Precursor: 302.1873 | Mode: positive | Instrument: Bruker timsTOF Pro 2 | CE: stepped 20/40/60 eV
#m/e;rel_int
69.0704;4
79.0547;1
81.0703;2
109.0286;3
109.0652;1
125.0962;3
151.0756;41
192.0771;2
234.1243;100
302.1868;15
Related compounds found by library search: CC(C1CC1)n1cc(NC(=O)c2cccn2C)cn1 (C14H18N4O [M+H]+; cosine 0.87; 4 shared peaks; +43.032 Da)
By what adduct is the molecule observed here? [M+H]+
Chemical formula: C17H23N3O2
Top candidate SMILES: Cc1oc(C(C)C)cc1C(=O)Nc1cnn(C(C)C2CC2)c1
